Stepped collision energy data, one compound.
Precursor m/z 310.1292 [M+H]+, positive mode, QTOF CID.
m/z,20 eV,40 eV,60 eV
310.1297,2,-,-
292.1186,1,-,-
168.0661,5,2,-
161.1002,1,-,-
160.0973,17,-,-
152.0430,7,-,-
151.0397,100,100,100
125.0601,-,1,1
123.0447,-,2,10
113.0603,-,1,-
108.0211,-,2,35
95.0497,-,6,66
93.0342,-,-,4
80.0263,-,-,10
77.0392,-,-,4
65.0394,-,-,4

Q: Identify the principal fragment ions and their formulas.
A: 160.0973 C7H14NO3+, 151.0397 C8H7O3+, 123.0447 C7H7O2+, 108.0211 C6H4O2+, 95.0497 C6H7O+
Q: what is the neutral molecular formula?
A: C15H19NO6
Q: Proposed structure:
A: COc1ccc(C(=O)NC2(CC(=O)O)CCOCC2)c(O)c1
